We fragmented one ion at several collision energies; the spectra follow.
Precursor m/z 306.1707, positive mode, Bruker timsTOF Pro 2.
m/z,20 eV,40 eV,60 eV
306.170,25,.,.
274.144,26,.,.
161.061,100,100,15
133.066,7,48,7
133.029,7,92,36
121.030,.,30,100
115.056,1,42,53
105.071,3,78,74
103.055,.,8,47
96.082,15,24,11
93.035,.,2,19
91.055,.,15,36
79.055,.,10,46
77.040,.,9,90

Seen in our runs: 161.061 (C10H9O2+) tops the low-energy scan, 121.030 (C7H5O2+) tops the high-energy scan.
Question: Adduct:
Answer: [M+H]+
Question: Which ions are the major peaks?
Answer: 274.144 C16H20NO3+, 161.061 C10H9O2+, 133.066 C9H9O+, 133.029 C8H5O2+, 121.030 C7H5O2+, 115.056 C9H7+, 105.071 C8H9+, 103.055 C8H7+
Question: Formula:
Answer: C17H23NO4
Question: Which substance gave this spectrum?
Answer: {4-methoxy-1-[2-(prop-2-en-1-yloxy)benzoyl]piperidin-4-yl}methanol
Question: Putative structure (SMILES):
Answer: C=CCOc1ccccc1C(=O)N1CCC(CO)(OC)CC1
